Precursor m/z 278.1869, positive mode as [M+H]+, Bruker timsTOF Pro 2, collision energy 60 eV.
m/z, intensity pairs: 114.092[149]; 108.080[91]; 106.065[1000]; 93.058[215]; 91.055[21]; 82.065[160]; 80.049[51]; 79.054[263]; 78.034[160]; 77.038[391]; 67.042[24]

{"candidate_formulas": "C15H23N3O2 (+2.2 ppm), C13H28NO3P (-3.8 ppm), C14H28ClNO2 (-4.4 ppm), C8H20FN9O (+7.7 ppm); 7 CHNOPSFCl formulas within 10 ppm", "formula": "C15H23N3O2", "fragments": "114.092 C6H12NO+; 108.080 C7H10N+; 106.065 C7H8N+; 93.058 C6H7N+; 82.065 C5H8N+; 79.054 C6H7+; 78.034 C5H4N+; 77.038 C6H5+", "smiles": "CNC(=O)C1(COC)CCCN1Cc1cccnc1C"}
